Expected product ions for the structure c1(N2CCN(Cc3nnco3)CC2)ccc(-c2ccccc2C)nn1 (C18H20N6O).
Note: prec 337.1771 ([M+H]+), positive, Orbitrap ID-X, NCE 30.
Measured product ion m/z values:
267.160 999
212.118 538
337.177 399
186.103 134
82.065 89
238.134 68
210.103 34
294.172 21
